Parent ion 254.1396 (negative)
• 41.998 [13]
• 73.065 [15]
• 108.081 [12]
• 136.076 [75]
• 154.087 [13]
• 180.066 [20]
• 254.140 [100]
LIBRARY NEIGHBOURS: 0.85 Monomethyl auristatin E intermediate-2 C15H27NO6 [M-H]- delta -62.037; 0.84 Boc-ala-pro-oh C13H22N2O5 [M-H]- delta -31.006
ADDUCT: [M-H]-
NEUTRAL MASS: 255.1471
CANDIDATE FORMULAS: C13H21NO4 (-0.7 ppm), C8H22ClN5O2 (+2.6 ppm), C7H22N5O3P (+3.3 ppm), C14H22FNS (+4.6 ppm); 5 CHNOPSFCl formulas within 5 ppm
FORMULA: C13H21NO4
DIAGNOSTIC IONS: 41.998 = cyanate
SMILES: C1CCN(C(=O)OC(C)(C)C)C1(CC=C)C(=O)O
INSTRUMENT: Orbitrap ID-X
COLLISION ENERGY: 20% (normalized)
